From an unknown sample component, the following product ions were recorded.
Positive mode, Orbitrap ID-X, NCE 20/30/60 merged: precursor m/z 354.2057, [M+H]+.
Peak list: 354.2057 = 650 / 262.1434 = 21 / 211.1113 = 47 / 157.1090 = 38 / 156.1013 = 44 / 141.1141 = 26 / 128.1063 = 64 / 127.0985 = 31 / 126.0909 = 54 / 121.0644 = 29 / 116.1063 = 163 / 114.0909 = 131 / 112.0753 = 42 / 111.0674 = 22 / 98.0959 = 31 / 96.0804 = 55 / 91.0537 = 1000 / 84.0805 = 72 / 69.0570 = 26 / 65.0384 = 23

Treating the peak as [M+H]+ leaves a neutral of 354.2057 - 1.0073 = 353.1984 Da.
Neutral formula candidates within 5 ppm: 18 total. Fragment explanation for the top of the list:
C17H28ClN5O +0.5 ppm, 92%
C16H28N5O2P +1.0 ppm, 96%
C22H27NO3 -1.9 ppm, 100%
C15H24FN7O2 +2.5 ppm, 96%
C15H27N7OS -3.8 ppm, 96%
Given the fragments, C22H27NO3 is the most plausible formula (-1.9 ppm; RDBE 10).
What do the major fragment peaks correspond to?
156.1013 C8H14NO2+, loss of C14H14O
128.1063 C7H14NO+, loss of C15H14O2
126.0909 C7H12NO+, loss of C15H16O2
116.1063 C6H14NO+, loss of C16H14O2
114.0909 C6H12NO+, loss of C16H16O2
112.0753 C6H10NO+, loss of C16H18O2
96.0804 C6H10N+, loss of C16H18O3
91.0537 C7H7+, loss of C15H21NO3; benzyl/tropylium
84.0805 C5H10N+, loss of C17H18O3; tetrahydropyridinium (piperidine type)
So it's Cc1ccccc1OCC(=O)N1CCCC(COCc2ccccc2)C1, which fits C22H27NO3.
Isomers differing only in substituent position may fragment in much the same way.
